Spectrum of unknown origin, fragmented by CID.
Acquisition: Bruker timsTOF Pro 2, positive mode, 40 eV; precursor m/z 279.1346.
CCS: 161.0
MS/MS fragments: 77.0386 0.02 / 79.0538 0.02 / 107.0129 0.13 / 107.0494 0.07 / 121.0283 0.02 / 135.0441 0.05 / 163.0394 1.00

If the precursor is [M+H]+, then M = 279.1346 - 1.0073 = 278.1273 Da.
A 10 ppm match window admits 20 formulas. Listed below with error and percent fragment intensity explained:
C14H18N2O4 +2.4 ppm, 100%
C12H20F2N2OS +3.2 ppm, 84%
C9H19ClN6O2 +5.5 ppm, 77%
C8H19N6O3P +6.1 ppm, 84%
C14H18F4O -7.4 ppm, 9%
Fragment-based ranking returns C14H18N2O4; error = +2.4 ppm, RDBE = 7.
Major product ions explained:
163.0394 C9H7O3+, loss of C5H12N2O
135.0441 C8H7O2+, loss of C6H12N2O2
107.0494 C7H7O+, loss of C7H12N2O3
107.0129 C6H3O2+, loss of C8H16N2O2
Fragment-to-structure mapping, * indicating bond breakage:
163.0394 *C(=O)c1cccc2c1OCCO2
135.0441 *c1cccc2c1OCCO2
Formula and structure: C14H18N2O4; O1CCOc2c1cccc2C(=O)N1CCOC(CN)C1
